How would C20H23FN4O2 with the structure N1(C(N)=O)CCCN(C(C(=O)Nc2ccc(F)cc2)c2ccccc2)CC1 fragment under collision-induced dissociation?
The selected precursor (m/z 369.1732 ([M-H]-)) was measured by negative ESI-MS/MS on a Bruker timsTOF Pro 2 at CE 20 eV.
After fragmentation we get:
Mid	326.1612; 327.1646 [C18H20FN4O-]
High	326.1672 [C19H21FN3O-]
